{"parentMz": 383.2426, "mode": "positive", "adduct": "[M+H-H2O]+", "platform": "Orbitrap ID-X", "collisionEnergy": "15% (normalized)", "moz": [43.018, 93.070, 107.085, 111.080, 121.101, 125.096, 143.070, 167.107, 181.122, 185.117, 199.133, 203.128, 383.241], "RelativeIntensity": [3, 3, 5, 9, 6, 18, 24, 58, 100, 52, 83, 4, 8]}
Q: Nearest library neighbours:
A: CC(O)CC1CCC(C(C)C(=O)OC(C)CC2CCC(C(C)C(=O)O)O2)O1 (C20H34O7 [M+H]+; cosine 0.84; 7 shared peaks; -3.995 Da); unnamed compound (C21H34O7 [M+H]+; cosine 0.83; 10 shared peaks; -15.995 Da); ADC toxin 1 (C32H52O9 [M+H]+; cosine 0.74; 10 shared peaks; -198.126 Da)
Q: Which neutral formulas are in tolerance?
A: C15H29FN10O2 (0.0 ppm), C21H36O7 (-0.5 ppm), C14H36N6O5S (-2.3 ppm); 28 CHNOPSFCl formulas within 5 ppm
Q: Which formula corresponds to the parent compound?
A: C21H36O7
Q: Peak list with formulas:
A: 199.133 C11H19O3+, 185.117 C10H17O3+, 181.122 C11H17O2+, 167.107 C10H15O2+, 143.070 C7H11O3+, 125.096 C8H13O+, 121.101 C9H13+, 111.080 C7H11O+
Q: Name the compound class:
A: Dicarboxylic acids and derivatives
Q: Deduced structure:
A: CCC(O)CC1CCC(C(C)C(=O)OC(C)CC2CCC(C(C)C(=O)O)O2)O1
Q: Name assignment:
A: Bonactin
Q: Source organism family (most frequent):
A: Streptomycetaceae
